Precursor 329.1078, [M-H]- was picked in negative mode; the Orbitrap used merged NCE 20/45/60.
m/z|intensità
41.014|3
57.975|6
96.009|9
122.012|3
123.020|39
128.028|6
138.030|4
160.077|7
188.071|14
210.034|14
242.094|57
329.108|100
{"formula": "C16H18N4O2S", "smiles": "c1(NC(=O)C2CC(=O)N(c3cccc(C)c3)C2)nnc(CC)s1"}
